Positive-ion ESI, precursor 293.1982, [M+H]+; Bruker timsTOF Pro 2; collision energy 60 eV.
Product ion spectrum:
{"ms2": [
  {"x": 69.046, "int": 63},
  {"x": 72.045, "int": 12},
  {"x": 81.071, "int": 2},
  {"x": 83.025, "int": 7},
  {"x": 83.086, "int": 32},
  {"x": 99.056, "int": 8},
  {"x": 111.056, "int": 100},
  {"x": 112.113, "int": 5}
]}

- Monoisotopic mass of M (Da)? 292.1899
- Which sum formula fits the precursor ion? C15H25N4O2+
- Main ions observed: 111.056 C5H7N2O+, 99.056 C4H7N2O+, 83.086 C6H11+, 72.045 C3H6NO+, 69.046 C3H5N2+
- Calculated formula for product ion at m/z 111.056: C5H7N2O+
- Which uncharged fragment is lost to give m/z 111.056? C10H18N2O
- Molecular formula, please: C15H24N4O2
- How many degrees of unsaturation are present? 6
- Structural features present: amide; tertiary amine
- Translate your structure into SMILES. Cc1noc(CCNC(=O)C2CN(C3CCCCC3)C2)n1
